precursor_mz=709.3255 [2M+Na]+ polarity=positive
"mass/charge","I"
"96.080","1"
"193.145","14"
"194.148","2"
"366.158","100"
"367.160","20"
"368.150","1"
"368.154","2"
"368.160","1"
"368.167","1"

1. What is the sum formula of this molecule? C14H25N5O3S
2. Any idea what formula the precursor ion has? C28H50N10NaO6S2+
3. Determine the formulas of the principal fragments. 193.145 C10H17N4+
4. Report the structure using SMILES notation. CCn1ncnc1CN1CCCC(S(=O)(=O)N2CCOCC2)C1
5. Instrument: Bruker timsTOF Pro 2
6. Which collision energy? 20/40/60 eV combined
7. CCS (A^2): 249.8
